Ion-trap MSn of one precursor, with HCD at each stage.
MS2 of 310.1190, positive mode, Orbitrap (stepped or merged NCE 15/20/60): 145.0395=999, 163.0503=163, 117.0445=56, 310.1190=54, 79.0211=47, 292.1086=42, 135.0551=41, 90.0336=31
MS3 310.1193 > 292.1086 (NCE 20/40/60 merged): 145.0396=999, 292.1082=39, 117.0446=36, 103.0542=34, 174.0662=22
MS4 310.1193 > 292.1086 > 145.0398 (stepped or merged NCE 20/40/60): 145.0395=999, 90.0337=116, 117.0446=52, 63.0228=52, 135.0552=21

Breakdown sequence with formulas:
C17H16N3O3+ -(H2O)-> C17H14N3O2+ -(C9H9NO)-> C8H5N2O+
1. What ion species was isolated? [M+H]+
2. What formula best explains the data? C17H15N3O3
3. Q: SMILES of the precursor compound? c1nn2ccccc2c1C(=O)NCC(C(=O)O)c1ccccc1
